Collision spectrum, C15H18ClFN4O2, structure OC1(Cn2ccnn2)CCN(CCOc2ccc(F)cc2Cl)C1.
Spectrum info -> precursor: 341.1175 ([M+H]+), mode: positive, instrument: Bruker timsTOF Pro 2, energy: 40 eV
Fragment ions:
strong (>30%): 82.065 [C5H8N+] 96.081 [C6H10N+] 98.060 [C5H8NO+] 108.081 [C7H10N+] 109.088 110.096 [C7H12N+] 112.076 [C6H10NO+] 256.086
